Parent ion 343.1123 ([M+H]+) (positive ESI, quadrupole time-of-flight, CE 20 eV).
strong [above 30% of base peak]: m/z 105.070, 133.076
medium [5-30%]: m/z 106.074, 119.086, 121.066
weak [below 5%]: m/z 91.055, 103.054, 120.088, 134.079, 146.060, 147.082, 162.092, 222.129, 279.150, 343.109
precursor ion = C18H19N2O3S+
formula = C18H18N2O3S
rdbe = 11
groups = sulfone, benzene ring
smiles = Cc1cccc(CS(=O)(=O)Cc2nc(-c3cccc(C)c3)no2)c1
